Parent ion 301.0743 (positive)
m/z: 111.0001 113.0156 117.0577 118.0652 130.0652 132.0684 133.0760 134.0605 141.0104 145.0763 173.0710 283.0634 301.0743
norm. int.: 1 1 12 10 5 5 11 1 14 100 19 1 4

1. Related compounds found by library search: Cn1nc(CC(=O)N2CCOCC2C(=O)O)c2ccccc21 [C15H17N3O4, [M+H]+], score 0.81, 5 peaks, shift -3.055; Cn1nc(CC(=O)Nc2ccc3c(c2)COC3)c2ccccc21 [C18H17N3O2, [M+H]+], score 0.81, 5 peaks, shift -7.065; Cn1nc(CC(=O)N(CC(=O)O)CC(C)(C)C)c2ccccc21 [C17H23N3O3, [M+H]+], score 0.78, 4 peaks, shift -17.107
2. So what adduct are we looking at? [M+H]+
3. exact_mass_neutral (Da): 300.0666
4. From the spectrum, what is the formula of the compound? C16H13ClN2O2
5. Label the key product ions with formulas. 173.0710 C10H9N2O+, 145.0763 C9H9N2+, 141.0104 C7H6ClO+, 133.0760 C8H9N2+, 132.0684 C8H8N2+, 130.0652 C9H8N+, 118.0652 C8H8N+, 117.0577 C8H7N+
6. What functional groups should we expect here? amide, nitrile, benzene ring, aryl chloride
7. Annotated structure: N#CCc1ccccc1NC(=O)COc1cccc(Cl)c1
8. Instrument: Bruker timsTOF Pro 2
9. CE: 20 eV
10. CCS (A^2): 172.6
